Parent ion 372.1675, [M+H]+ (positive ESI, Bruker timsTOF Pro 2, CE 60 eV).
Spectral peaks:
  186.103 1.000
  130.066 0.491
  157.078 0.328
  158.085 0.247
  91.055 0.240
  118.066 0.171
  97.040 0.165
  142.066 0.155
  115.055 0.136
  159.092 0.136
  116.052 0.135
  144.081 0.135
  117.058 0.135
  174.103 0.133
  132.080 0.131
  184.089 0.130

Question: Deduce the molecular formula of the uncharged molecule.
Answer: C18H21N5O4
Question: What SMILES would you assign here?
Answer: Cc1noc(COCC(=O)Nc2cc(-c3ccccc3C)nn2CCO)n1
Question: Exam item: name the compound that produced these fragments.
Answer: N-[1-(2-hydroxyethyl)-3-(2-methylphenyl)-1H-pyrazol-5-yl]-2-[(3-methyl-1,2,4-oxadiazol-5-yl)methoxy]acetamide
